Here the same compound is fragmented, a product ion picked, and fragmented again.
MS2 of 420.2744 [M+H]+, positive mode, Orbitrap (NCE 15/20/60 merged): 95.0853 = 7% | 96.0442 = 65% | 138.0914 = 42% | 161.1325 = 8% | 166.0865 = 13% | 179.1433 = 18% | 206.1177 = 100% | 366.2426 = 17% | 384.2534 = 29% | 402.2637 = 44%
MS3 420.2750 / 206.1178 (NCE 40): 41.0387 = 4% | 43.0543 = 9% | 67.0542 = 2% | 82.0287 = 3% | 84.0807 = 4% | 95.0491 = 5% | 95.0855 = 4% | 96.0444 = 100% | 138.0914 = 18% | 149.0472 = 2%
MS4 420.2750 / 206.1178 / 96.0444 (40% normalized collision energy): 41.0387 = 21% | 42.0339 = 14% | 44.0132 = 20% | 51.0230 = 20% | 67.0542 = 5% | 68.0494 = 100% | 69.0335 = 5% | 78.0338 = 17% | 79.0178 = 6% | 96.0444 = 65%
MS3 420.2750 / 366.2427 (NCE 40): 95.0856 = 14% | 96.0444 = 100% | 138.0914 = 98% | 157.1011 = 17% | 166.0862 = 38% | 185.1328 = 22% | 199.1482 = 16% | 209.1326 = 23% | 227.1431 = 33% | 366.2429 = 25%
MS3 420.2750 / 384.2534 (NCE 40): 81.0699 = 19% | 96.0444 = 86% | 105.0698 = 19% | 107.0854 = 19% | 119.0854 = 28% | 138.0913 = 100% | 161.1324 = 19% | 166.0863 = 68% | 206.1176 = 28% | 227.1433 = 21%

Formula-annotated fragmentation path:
C24H38NO5+, minus H6O3 gives C24H32NO2+
C24H38NO5+, minus H4O2 gives C24H34NO3+
Which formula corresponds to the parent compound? C24H37NO5
Anyone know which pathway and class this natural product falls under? Alkaloids / Pseudoalkaloids / Cytochalasan alkaloids
Molecular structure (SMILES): CC1=CC2C=C(C)C(C)C3C(CC(C)C)NC(=O)C23C(=O)CC(O)C(O)C(O)CC1
Anyone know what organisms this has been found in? Aspergillus flavipes, Ericameria laricifolia
